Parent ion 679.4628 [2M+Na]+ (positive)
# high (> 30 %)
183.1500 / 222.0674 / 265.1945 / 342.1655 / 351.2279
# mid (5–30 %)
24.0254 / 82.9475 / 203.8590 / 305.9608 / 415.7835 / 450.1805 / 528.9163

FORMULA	C17H32N2O4
FRAGMENTS	183.1500 C10H19N2O+
SMILES	COC(C)(C)CC(=O)N1CCCN(C(=O)CC(C)(C)OC)CC1
INSTRUMENT	Bruker timsTOF Pro 2
COLLISION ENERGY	60 eV
CCS	249.0
